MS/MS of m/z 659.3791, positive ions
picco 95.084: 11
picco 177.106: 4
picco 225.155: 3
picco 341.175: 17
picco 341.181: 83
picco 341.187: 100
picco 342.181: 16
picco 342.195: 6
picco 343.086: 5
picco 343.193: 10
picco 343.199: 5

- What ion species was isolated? [2M+Na]+
- Formula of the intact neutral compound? C18H26N2O3
- Putative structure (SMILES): O=C(CN1CCCC1COc1ccccc1)NCC1CCCO1
- Compound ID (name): N-[(oxolan-2-yl)methyl]-2-[2-(phenoxymethyl)pyrrolidin-1-yl]acetamide
- MS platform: Bruker timsTOF Pro 2
- Collision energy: 60 eV
- Collision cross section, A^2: 256.7
